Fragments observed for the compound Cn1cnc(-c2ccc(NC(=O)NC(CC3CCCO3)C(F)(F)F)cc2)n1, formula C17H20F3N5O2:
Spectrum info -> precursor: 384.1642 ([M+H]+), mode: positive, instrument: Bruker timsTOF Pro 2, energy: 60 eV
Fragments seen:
78.0156 43
90.0341 56
98.0215 582
109.0451 62
112.0371 39
119.0607 88
129.0506 58
132.0560 37
134.0717 75
138.0533 52
145.0401 354
146.0717 102
158.0569 106
159.0469 61
160.0508 91
166.0846 47
173.0828 208
174.0719 81
175.0985 154
201.0777 999
Ion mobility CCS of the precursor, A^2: 199.6
